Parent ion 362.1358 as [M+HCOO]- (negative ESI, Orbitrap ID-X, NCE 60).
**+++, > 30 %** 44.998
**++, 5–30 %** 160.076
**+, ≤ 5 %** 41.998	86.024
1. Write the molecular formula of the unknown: C16H19N3O4
